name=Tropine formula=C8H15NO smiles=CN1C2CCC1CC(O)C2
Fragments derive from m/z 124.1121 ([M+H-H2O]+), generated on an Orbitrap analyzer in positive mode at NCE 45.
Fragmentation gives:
> 42.0339  846 = C2H4N+
> 46.0652  646
> 67.0542  534 = C5H7+
> 96.0809  999 = C6H10N+
> 124.1124  414 = C8H14N+
